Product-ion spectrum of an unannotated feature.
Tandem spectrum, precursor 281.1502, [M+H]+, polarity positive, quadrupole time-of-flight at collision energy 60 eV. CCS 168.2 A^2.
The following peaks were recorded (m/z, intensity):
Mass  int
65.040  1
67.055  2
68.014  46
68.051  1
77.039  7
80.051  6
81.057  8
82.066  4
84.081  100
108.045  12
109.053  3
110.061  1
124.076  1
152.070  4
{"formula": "C14H20N2O4", "smiles": "c1(C(C)CC)cc(C(=O)N2CCCCC2C(=O)O)on1"}
